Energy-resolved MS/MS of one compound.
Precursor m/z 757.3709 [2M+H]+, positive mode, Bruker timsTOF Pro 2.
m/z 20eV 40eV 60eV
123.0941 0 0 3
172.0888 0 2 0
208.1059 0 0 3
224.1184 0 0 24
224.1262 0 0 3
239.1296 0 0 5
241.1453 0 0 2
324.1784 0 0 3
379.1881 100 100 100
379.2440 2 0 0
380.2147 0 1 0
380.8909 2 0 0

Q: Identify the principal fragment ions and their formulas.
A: 379.1881 C20H23N6O2+, 224.1184 C14H14N3+
Q: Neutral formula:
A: C20H22N6O2
Q: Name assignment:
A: 6-[(3S)-3-({[3,4'-bipyridin]-6-yl}amino)pyrrolidin-1-yl]-1,3-dimethyl-1,2,3,4-tetrahydropyrimidine-2,4-dione
Q: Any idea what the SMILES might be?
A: Cn1c(N2CCC(Nc3ccc(-c4ccncc4)cn3)C2)cc(=O)n(C)c1=O
